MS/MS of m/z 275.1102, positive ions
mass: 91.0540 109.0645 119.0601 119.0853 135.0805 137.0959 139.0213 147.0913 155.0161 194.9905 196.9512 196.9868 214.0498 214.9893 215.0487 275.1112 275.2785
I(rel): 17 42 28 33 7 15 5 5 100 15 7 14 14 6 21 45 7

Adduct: [M+H]+
Candidate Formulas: C7H20FN4O2PS (+0.2 ppm), C16H18O2S (+0.6 ppm), C8H14N6O5 (+1.3 ppm), C6H16F2N6O2S (+2.1 ppm); 14 CHNOPSFCl formulas within 5 ppm
Formula: C16H18O2S
Class: Benzenoids > Benzene and substituted derivatives > Toluenes
Smiles: Cc1ccc(S(=O)(=O)c2c(C)cc(C)cc2C)cc1
Instrument: Orbitrap ID-X
Collision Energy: 20% (normalized)
